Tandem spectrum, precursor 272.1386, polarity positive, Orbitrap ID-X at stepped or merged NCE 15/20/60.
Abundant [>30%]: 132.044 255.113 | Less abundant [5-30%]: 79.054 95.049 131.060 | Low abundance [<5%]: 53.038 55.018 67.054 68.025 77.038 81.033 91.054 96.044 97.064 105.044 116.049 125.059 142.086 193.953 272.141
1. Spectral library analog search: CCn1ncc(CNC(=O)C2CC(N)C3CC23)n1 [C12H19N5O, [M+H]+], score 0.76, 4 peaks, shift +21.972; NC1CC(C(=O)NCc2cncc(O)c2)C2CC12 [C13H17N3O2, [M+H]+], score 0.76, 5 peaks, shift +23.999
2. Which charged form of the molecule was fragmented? [M+H]+
3. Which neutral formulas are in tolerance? C7H21N5O4S (-0.4 ppm), C12H21ClF3N (-0.5 ppm), C15H17N3O2 (-2.8 ppm); 8 CHNOPSFCl formulas within 5 ppm
4. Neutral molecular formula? C15H17N3O2
5. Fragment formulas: 255.113 C15H15N2O2+, 132.044 C8H6NO+, 131.060 C8H7N2+
6. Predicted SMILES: NCc1ccc(-c2noc(C3CC4CCC3O4)n2)cc1
7. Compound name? 1-[4-(5-{7-oxabicyclo[2.2.1]heptan-2-yl}-1,2,4-oxadiazol-3-yl)phenyl]methanamine
